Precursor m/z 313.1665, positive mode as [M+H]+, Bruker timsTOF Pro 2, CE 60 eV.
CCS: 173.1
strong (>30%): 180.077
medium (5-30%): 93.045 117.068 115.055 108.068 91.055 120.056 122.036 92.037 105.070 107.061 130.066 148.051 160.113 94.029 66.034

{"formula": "C17H20N4O2", "smiles": "COC(=O)c1ccc(NCCN2CCc3ccccc3C2)nn1"}
